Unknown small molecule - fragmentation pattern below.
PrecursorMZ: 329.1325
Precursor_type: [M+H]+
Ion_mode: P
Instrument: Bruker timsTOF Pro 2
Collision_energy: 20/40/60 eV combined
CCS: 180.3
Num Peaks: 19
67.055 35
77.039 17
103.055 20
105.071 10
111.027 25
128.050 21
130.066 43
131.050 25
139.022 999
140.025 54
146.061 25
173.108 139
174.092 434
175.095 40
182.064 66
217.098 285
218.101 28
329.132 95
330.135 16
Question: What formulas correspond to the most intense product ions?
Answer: 217.098 C12H13N2O2+, 182.064 C9H12NOS+, 174.092 C11H12NO+, 173.108 C11H13N2+, 139.022 C7H7OS+
Question: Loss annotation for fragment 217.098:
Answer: C6H8S
Question: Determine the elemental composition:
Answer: C18H20N2O2S
Question: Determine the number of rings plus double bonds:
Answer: 10
Question: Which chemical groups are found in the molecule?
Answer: amide; lactam; benzene ring; thiophene
Question: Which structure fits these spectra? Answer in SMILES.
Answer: Cc1cc(C(=O)NCCN2CCc3ccccc3C2=O)sc1C
Question: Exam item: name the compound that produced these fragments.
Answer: 4,5-dimethyl-N-[2-(1-oxo-1,2,3,4-tetrahydroisoquinolin-2-yl)ethyl]thiophene-2-carboxamide
